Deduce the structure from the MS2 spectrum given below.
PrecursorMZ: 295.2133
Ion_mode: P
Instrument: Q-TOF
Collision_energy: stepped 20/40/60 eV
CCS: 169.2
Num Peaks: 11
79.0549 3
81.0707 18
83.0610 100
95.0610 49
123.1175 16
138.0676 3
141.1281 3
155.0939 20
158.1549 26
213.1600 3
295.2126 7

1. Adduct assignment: [M+H]+
2. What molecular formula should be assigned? C15H26N4O2
3. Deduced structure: Cn1cc(CNC(=O)NC(C)(CO)C2CCCCC2)cn1
